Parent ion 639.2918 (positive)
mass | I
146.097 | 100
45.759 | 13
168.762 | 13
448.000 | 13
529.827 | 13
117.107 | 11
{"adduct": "[2M+H]+", "formula": "C18H17N5O", "fragments": "146.097 C10H12N+", "groups": "amide; benzene ring", "smiles": "O=C(c1ccc(-n2cnnn2)cc1)N1CCCCc2ccccc21", "instrument": "Bruker timsTOF Pro 2", "collision_energy": "40 eV", "ccs": "208.1"}
